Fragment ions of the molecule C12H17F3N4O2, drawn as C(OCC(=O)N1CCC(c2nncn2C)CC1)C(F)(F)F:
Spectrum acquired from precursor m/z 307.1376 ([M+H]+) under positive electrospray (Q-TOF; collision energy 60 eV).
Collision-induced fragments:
S over 30% at m/z 80.050, 82.066 [C5H8N+], 83.011 [C2H2F3+], 84.056 [C3H6N3+], 94.066, 96.081 [C6H10N+], 110.072, 113.021 [C3H4F3O+], 122.065, 150.103 [C8H12N3+].
M 5 to 30% at m/z 123.074, 124.087 [C6H10N3+], 134.072, 136.087 [C7H10N3+], 152.032 [C5H5F3NO+], 167.130 [C8H15N4+].
Ion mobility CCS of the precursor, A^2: 160.3
